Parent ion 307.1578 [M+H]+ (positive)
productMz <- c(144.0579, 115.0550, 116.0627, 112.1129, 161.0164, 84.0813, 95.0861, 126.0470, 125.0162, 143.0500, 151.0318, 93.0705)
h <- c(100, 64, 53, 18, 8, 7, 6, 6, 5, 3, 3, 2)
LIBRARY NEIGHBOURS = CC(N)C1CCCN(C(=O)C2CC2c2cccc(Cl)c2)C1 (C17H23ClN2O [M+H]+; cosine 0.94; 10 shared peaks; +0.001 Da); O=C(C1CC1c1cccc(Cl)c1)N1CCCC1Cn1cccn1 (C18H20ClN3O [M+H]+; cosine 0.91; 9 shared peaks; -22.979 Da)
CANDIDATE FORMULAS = C12H20F2N4O3 (+0.6 ppm), C10H22F4N4S (+1.3 ppm), C17H23ClN2O (+2.1 ppm), C8H19FN10S (+2.1 ppm), C12H20F6N2 (-8.3 ppm); 28 CHNOPSFCl formulas within 10 ppm
FORMULA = C17H23ClN2O
SMILES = C1(c2cccc(Cl)c2)CC1C(=O)N1CCCCC1C(C)N
INSTRUMENT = Bruker timsTOF Pro 2
COLLISION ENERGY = 60 eV
CCS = 182.7
